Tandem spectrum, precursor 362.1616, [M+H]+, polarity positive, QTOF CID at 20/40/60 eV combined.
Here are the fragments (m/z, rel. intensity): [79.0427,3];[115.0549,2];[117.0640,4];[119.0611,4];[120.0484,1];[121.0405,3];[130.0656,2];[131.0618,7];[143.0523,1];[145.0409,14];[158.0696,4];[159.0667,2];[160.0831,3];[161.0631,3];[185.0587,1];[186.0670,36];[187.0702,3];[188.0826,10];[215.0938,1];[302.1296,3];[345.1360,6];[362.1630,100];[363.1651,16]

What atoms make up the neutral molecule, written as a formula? C20H19N5O2. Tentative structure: n1cc(C(=O)N2CCc3c(cccc3C(N)=O)C2)c(C)n1-c1ccncc1. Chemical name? 2-[5-methyl-1-(pyridin-4-yl)-1H-pyrazole-4-carbonyl]-1,2,3,4-tetrahydroisoquinoline-5-carboxamide.
